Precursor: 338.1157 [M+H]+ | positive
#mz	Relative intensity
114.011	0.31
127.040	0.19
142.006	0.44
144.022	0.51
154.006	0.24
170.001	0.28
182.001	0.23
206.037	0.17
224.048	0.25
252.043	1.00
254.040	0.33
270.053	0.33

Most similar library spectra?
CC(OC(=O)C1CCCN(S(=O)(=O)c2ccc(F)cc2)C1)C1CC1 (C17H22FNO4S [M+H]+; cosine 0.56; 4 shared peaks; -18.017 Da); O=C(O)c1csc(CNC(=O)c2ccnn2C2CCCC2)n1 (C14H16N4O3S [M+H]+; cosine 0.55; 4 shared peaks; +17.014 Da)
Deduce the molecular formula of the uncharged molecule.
C17H20ClNO4
Loss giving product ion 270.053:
C5H8
Can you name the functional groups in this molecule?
carboxylic acid; amide; benzene ring; aryl chloride
Structure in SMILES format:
C1(Oc2ccc(Cl)cc2NC(=O)C2CC(C(=O)O)C2)CCCC1
Any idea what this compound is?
(1s,3s)-3-{[5-chloro-2-(cyclopentyloxy)phenyl]carbamoyl}cyclobutane-1-carboxylic acid
Instrument:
Bruker timsTOF Pro 2
Collision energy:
stepped 20/40/60 eV
CCS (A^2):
182.2
